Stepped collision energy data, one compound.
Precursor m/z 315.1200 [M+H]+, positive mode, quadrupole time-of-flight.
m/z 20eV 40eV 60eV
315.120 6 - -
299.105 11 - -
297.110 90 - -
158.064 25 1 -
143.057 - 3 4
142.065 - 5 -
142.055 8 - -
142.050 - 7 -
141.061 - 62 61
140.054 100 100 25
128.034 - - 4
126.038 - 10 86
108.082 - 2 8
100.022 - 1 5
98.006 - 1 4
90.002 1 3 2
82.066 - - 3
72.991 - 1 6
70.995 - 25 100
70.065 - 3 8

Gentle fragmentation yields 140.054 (C7H10NS+) as the main ion, while stronger fragmentation makes 70.995 (C3H3S+) the main ion.
{"formula": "C14H22N2O2S2", "name": "N-cyclopentyl-2-{[2-(propan-2-yl)-1,3-thiazol-4-yl]methanesulfinyl}acetamide", "smiles": "CC(C)c1nc(CS(=O)CC(=O)NC2CCCC2)cs1"}
